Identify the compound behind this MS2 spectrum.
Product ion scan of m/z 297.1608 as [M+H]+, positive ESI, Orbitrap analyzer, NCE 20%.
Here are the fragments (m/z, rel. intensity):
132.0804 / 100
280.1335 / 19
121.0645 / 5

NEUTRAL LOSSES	H3N (ammonia) to 280.1335
FORMULA	C18H20N2O2
SMILES	COc1cccc(CC(=O)NC2Cc3ccccc3C2N)c1
